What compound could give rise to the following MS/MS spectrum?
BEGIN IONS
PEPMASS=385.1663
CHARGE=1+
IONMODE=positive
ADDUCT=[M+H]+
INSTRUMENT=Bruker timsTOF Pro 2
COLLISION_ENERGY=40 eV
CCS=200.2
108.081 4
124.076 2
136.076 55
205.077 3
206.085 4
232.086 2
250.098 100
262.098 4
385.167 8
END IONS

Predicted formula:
C23H20N4O2
Groups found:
amide, benzene ring, pyridine
Compound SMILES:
c1c(C)[nH]c(=O)c(CNC(=O)c2cc(-c3ccncc3)nc3ccccc23)c1C
